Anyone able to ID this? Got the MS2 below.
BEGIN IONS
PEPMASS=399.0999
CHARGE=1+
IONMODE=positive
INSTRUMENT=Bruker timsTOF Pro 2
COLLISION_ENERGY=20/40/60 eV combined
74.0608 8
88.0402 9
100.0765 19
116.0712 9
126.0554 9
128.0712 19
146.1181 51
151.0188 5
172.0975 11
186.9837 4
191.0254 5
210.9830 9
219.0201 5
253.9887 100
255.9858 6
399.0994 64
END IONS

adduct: [M+H]+
formula: C17H20Cl2N4O3
smiles: CCOCC1CN(C(=O)Nc2ccn(-c3ccc(Cl)cc3Cl)n2)CCO1
